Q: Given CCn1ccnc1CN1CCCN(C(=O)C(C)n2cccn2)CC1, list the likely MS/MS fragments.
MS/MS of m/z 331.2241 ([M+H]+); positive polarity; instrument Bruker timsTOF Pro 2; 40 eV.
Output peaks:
81.0450:15[C4H5N2+] 95.0609:11[C5H7N2+] 98.0604:8[C5H8NO+] 109.0765:100[C6H9N2+] 166.0987:2[C8H12N3O+] 180.1137:7[C9H14N3O+] 192.1141:62[C10H14N3O+] 235.1559:13[C12H19N4O+]
